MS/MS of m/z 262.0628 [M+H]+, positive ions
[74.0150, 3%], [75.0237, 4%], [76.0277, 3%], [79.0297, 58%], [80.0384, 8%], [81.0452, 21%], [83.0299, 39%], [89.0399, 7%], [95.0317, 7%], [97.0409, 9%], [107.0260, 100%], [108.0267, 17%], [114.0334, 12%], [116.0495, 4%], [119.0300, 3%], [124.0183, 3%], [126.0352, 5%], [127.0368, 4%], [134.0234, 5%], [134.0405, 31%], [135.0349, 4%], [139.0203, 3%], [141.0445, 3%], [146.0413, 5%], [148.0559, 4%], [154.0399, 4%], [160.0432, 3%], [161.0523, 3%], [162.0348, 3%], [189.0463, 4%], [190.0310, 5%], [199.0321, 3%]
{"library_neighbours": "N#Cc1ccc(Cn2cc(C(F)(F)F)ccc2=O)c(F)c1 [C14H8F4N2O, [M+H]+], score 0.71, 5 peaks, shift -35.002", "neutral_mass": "261.0550", "formula": "C12H8FN3O3", "fragments": "199.0321 C11H4FN2O+; 134.0234 C7H4NO2+; 126.0352 C6H5FNO+; 95.0317 C6H4F+; 81.0452 C4H5N2+", "smiles": "O=C(Nc1ccc(F)c(C(=O)O)c1)c1cncnc1", "instrument": "Bruker timsTOF Pro 2", "collision_energy": "60 eV", "ccs": "160.6"}
